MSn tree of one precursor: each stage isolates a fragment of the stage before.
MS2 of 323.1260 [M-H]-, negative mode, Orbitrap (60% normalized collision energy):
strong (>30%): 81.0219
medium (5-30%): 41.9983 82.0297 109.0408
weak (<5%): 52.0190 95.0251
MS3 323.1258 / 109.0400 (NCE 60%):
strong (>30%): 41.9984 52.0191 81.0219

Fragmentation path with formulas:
C16H15N6O2-, minus C11H10N4O gives C5H5N2O-
Candidate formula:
C16H16N6O2
Write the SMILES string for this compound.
Cn1nccc1-c1cncc(CNC(=O)Cn2ncccc2=O)c1
